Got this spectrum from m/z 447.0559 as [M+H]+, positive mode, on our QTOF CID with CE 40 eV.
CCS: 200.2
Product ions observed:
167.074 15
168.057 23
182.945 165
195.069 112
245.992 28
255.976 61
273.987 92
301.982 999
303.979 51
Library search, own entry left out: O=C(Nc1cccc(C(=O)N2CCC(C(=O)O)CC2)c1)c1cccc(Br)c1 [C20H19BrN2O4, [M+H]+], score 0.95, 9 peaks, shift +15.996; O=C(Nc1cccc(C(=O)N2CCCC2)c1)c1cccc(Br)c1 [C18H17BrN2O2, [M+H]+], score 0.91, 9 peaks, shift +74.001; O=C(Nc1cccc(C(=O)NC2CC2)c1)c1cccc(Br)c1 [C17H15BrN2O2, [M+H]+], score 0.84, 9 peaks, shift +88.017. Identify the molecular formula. C20H19BrN2O5. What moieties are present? carboxylic acid, amide, benzene ring, morpholine, aryl bromide. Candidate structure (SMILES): O=C(O)CC1CN(C(=O)c2cccc(NC(=O)c3cccc(Br)c3)c2)CCO1.
